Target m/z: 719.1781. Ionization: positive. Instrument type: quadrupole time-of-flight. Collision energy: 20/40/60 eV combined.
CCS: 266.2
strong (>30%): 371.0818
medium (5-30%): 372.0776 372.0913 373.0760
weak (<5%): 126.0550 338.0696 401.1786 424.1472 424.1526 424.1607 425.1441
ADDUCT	[2M+Na]+
NEUTRAL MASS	348.0932
FORMULA	C20H16N2O2S
SMILES	O=S(=O)(NCc1cccc2cccnc12)c1ccc2ccccc2c1
